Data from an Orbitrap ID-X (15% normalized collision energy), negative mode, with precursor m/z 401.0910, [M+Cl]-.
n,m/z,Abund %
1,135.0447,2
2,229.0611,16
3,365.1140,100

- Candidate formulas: C20H18N2O5 (+0.1 ppm), C13H23F5N2S2 (-1.9 ppm), C21H14N6O (-3.6 ppm); 58 CHNOPSFCl formulas within 5 ppm
- Formula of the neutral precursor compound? C20H18N2O5
- Structure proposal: O=C(C=Cc1ccc(O)c(O)c1)NC(Cc1c[nH]c2ccccc12)C(=O)O
- Record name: N-Caffeoyltryptophan
